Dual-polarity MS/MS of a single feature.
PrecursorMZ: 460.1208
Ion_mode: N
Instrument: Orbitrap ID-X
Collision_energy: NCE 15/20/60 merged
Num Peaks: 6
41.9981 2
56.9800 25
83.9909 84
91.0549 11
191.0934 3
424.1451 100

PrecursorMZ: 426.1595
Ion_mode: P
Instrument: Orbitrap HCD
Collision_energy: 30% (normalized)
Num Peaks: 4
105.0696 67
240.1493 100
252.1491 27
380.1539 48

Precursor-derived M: 425.1514 from 460.1208 as [M+Cl]-, 425.1522 from 426.1595 as [M+H]+.
Composition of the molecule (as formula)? C21H23N5O3S
Assign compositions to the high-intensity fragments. from the [M+Cl]- precursor, 424.1451 C21H22N5O3S-, 191.0934 C9H11N4O-, 91.0549 C7H7-, 83.9909 C3H2NS-
SMILES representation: O=C(c1cncs1)N1CCC(Cc2cn(CCc3ccccc3)nn2)(C(=O)O)CC1
Molecule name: 4-{[1-(2-phenylethyl)-1H-1,2,3-triazol-4-yl]methyl}-1-(1,3-thiazole-5-carbonyl)piperidine-4-carboxylic acid
